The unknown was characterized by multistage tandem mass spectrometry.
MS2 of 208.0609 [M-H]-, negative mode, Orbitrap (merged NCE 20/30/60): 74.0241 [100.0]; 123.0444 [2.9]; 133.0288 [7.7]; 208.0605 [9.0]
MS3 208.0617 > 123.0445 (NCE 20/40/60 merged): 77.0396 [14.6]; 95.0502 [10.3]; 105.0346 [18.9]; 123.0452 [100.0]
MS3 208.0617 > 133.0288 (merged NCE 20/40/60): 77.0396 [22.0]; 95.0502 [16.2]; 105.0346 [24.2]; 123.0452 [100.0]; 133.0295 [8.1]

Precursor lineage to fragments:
C10H10NO4- -(C2H5NO2)-> C8H5O2-
- What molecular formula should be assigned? C10H11NO4
- Chemical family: Organic acids and derivatives > Carboxylic acids and derivatives
- Best-matching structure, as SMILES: O=C(O)CNC(=O)Cc1ccc(O)cc1
- So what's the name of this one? 4-Hydroxyphenylacetylglycine
